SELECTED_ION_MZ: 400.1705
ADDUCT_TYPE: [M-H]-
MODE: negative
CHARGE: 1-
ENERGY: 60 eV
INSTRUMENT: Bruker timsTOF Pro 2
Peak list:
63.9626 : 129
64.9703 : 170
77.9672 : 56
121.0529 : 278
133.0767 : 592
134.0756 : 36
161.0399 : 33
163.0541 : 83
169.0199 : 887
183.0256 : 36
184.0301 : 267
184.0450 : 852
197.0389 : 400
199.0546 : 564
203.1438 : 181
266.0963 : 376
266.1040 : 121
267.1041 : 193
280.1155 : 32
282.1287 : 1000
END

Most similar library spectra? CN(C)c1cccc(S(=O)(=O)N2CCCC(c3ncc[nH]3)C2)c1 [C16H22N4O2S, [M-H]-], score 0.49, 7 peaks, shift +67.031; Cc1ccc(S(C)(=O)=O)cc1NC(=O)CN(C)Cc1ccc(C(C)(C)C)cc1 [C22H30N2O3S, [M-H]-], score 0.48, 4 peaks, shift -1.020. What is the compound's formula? C21H27N3O3S. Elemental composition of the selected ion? C21H26N3O3S-. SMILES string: CN(C)c1ccc(S(=O)(=O)NCC2CCN(C(=O)Cc3ccccc3)C2)cc1.
